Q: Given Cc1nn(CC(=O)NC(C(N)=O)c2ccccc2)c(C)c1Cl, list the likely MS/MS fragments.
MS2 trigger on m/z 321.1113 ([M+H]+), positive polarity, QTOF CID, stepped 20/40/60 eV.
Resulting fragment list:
|M/Z|intensity|Annotation|
|-----|-----|-----|
|79.0546|6|C6H7+|
|80.0499|5|C5H6N+|
|91.0546|20|C7H7+|
|102.0110|6||
|106.0656|14|C7H8N+|
|116.0266|6||
|118.0654|11|C8H8N+|
|143.0376|100|C6H8ClN2+|
|276.0906|82|C14H15ClN3O+|
|321.1123|7|C15H18ClN4O2+|
Collision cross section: 174.2
